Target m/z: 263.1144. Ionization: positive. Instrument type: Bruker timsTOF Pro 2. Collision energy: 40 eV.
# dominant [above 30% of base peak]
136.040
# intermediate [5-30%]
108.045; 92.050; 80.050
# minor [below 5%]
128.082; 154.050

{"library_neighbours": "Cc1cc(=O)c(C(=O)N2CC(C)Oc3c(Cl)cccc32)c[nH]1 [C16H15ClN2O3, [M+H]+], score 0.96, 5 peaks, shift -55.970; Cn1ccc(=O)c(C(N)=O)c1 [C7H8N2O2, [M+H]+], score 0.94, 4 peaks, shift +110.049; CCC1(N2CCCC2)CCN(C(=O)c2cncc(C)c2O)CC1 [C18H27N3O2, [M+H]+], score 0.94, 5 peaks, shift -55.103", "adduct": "[M+H]+", "neutral_mass": "262.1066", "formula": "C12H14N4O3", "fragments": "136.040 C7H6NO2+; 108.045 C6H6NO+; 92.050 C6H6N+", "smiles": "Cc1nc(CN(C)C(=O)c2cncc(C)c2O)no1"}
